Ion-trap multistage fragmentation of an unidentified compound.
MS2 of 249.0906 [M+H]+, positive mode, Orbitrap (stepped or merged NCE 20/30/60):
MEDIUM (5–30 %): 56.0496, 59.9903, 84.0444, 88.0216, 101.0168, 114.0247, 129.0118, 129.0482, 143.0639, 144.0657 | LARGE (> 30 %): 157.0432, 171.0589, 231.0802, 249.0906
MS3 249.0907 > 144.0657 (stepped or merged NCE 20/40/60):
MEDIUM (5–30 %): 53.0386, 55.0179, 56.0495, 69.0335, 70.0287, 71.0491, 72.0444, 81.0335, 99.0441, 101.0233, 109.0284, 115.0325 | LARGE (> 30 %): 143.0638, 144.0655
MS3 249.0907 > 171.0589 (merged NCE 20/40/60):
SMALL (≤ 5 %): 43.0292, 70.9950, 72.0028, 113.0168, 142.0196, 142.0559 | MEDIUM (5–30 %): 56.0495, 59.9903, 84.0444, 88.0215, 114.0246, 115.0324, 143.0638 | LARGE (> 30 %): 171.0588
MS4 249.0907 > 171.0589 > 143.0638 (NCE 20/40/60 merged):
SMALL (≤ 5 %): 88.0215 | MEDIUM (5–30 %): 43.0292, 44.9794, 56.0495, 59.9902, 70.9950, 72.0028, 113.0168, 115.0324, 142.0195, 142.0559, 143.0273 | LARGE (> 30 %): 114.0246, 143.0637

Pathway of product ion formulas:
C9H17N2O4S+ -(C3H7NOS)-> C6H10NO3+
C9H17N2O4S+ -(C2H6O3)-> C7H11N2OS+ -(CO)-> C6H11N2S+
{"formula": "C9H16N2O4S", "smiles": "C12OC(CO)C(O)C(O)C1N=C(NCC)S2", "name": "2-(Ethylamino)-5-(hydroxymethyl)-5,6,7,7a-tetrahydro-3aH-pyrano[3,2-d][1,3]thiazole-6,7-diol"}
